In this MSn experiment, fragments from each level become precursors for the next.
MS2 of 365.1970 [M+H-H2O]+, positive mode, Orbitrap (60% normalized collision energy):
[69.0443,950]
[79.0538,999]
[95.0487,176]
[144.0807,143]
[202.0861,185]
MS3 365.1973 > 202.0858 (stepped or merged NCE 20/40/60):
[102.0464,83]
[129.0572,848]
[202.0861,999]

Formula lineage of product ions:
C21H25N4O2+ -(C9H13N3)-> C12H12NO2+
{"formula": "C21H26N4O3", "smiles": "COCCn1ccc2c(C(=O)NC3CC(Cn4cccn4)CC3O)cccc21"}
